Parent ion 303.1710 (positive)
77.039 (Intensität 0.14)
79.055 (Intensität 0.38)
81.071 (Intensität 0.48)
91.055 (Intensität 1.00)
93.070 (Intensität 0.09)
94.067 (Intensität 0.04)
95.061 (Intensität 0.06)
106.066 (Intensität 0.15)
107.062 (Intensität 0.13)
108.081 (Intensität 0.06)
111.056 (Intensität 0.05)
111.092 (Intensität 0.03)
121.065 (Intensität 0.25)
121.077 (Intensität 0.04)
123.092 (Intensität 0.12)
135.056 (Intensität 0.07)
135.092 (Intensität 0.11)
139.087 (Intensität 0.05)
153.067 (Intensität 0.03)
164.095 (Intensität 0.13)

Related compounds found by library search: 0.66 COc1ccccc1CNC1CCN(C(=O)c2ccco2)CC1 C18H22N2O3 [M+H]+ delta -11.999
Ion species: [M+H]+
Which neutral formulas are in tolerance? C9H24ClFN6O2 (+1.3 ppm), C17H22N2O3 (+2.3 ppm), C12H23ClN6O (+5.1 ppm), C15H19FN6 (-6.0 ppm); 21 CHNOPSFCl formulas within 10 ppm
Provide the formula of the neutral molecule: C17H22N2O3
Precursor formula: C17H23N2O3+
Marker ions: 77.039 = phenyl
Structural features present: methoxy; benzene ring
Enter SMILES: COCC1(c2noc(COc3ccccc3C)n2)CCCC1
MS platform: Bruker timsTOF Pro 2
CE: 40 eV
Collision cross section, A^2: 169.9
